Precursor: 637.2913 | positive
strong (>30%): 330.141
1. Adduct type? [2M+Na]+
2. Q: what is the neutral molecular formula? C13H20F3N3O2
3. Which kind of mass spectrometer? Bruker timsTOF Pro 2
4. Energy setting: stepped 20/40/60 eV
5. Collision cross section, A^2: 237.8
